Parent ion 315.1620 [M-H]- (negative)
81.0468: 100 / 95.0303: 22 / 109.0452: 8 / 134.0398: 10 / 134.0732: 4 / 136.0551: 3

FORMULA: C17H21FN4O
FRAGMENTS: 134.0398 C8H5FN-, 109.0452 C7H6F-, 95.0303 C6H4F-
NAME: N-cyclopropyl-2-(4-fluorophenyl)-2-{[2-(4-methyl-1H-pyrazol-1-yl)ethyl]amino}acetamide
SMILES: Cc1cnn(CCNC(C(=O)NC2CC2)c2ccc(F)cc2)c1
INSTRUMENT: Bruker timsTOF Pro 2
COLLISION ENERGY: 40 eV
CCS: 179.2
